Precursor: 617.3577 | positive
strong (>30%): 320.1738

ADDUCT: [2M+Na]+
FORMULA: C18H23N3O
FRAGMENTS: 320.1738 C18H23N3NaO+
INSTRUMENT: Bruker timsTOF Pro 2
COLLISION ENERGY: 20 eV
CCS: 253.6
